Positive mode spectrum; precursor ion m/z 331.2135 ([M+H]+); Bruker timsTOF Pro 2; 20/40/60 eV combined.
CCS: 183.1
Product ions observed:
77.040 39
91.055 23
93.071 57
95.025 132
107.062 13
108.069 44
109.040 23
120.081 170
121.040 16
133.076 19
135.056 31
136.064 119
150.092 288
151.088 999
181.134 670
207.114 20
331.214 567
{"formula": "C18H26N4O2", "fragments": "181.134 C10H17N2O+, 151.088 C8H11N2O+, 150.092 C9H12NO+, 120.081 C8H10N+, 95.025 C4H3N2O+", "groups": "amide, methoxy, pyridine, pyrazole", "smiles": "COc1c(C)cnc(CN(C)C(=O)c2c[nH]nc2C(C)(C)C)c1C"}
